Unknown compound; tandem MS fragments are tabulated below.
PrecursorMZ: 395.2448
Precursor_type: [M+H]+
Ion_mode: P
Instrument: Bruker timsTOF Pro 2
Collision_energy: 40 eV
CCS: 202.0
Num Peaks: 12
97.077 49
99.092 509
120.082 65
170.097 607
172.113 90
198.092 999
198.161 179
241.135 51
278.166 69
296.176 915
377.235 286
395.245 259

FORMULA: C23H30N4O2
SMILES: Cc1nc2ccccc2c(C)c1CC(=O)N1CCN(CC(=O)N2CCCC2)CC1
